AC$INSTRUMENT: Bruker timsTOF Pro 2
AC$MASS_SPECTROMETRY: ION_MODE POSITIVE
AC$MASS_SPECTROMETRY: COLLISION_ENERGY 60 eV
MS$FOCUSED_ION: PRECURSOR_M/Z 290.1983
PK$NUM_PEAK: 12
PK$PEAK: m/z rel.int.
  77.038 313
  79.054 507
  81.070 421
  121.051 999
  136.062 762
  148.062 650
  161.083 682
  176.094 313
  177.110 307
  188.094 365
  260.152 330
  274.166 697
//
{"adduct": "[M+H]+", "formula": "C15H23N5O", "smiles": "c1cc2nnc(C(C)(C)C)n2nc1NCC1CCC(O)C1"}
